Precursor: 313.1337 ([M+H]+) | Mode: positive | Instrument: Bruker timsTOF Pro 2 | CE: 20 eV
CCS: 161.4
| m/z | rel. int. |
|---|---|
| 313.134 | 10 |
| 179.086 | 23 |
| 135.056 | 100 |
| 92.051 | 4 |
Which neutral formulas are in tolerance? C8H15F3N8O2 (-1.9 ppm), C13H20N4O3S (+2.6 ppm), C11H22F2N4S2 (+3.3 ppm), C16H16F4N2 (+4.7 ppm), C16H22FO3P (-8.4 ppm); 40 CHNOPSFCl formulas within 10 ppm
Deduce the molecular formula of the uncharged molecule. C13H20N4O3S
Which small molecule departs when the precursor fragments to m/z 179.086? C7H6N2O
Which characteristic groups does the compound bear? sulfonamide, urea, pyridine, piperazine
In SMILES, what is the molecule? CCS(=O)(=O)N1CCN(C(=O)NCc2ccccn2)CC1
Identify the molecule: 4-(ethanesulfonyl)-N-[(pyridin-2-yl)methyl]piperazine-1-carboxamide
